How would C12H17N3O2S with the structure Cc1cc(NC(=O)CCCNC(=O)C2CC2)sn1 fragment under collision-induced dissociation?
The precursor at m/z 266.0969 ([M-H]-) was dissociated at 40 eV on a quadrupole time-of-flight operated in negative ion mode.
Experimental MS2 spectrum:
mz,intensity,formula
113.0184,100,C4H5N2S-
71.9916,54,
124.0773,19,C7H10NO-
84.0453,7,C4H6NO-
97.0663,3,C6H9O-
152.0710,2,C8H10NO2-
CCS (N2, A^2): 163.4
